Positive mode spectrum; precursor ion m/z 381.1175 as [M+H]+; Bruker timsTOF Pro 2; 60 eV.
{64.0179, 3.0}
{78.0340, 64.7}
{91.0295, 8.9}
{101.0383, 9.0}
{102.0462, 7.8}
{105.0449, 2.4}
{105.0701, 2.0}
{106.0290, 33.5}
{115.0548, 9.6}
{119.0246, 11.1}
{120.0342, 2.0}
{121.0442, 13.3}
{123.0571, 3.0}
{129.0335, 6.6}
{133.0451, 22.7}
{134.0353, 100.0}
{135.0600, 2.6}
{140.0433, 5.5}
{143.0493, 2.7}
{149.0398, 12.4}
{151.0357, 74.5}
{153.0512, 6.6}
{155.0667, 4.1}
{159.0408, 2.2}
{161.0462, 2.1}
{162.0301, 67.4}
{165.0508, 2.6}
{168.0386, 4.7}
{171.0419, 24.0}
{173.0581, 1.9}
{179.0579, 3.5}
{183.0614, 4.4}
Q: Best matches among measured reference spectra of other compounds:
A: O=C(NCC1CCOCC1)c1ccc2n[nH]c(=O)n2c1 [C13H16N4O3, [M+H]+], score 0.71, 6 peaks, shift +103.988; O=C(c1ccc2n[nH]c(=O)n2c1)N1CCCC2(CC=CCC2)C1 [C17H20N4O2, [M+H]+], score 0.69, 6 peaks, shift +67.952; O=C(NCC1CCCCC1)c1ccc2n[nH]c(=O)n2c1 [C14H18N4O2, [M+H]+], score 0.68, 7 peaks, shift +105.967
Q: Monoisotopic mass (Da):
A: 380.1096
Q: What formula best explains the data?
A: C17H15F3N4O3
Q: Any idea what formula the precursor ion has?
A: C17H16F3N4O3+
Q: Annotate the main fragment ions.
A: 183.0614 C10H9F2O+, 171.0419 C9H6F3+, 162.0301 C7H4N3O2+, 153.0512 C9H7F2+, 151.0357 C9H5F2+, 134.0353 C6H4N3O+, 129.0335 C9H5O+, 115.0548 C9H7+
Q: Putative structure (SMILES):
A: COCC(NC(=O)c1ccc2n[nH]c(=O)n2c1)c1cccc(C(F)(F)F)c1
